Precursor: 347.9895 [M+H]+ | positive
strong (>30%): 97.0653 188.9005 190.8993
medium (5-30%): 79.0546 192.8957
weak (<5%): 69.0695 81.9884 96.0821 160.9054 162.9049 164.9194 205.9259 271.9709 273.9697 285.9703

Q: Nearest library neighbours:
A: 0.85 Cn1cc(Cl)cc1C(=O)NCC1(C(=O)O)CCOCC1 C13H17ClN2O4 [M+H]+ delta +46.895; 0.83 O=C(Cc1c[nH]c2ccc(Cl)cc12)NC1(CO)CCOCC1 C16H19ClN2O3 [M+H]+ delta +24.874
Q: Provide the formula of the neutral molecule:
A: C12H14BrNO4S
Q: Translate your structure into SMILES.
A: O=C(NCC1(C(=O)O)CCOCC1)c1csc(Br)c1
Q: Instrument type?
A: Bruker timsTOF Pro 2
Q: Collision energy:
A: 40 eV
Q: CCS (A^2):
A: 168.5
